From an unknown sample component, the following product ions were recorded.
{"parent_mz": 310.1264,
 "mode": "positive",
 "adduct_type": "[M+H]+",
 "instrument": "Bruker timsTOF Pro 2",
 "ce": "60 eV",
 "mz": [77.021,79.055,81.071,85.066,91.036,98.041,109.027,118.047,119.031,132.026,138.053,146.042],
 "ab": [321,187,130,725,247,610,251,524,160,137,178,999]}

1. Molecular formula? C13H18F3NO4
2. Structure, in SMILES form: C1CC(C(=O)O)(C(F)(F)F)CN1C(=O)CC1CCCCO1
